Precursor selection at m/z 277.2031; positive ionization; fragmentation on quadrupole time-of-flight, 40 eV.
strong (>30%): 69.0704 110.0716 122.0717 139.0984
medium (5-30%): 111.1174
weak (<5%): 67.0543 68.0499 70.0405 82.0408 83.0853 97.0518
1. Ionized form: [M+H]+
2. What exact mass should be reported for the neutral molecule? 276.1950
3. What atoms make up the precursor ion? C15H25N4O+
4. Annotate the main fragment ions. 139.0984 C6H11N4+; 122.0717 C6H8N3+; 111.1174 C8H15+; 110.0716 C5H8N3+; 69.0704 C5H9+
5. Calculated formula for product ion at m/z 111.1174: C8H15+
6. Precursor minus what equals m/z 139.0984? C9H14O
7. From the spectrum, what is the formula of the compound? C15H24N4O
8. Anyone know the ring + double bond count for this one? 6
9. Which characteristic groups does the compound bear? amide
10. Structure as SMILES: CC(C)CC1(C(=O)NCc2nncn2C2CC2)CCC1
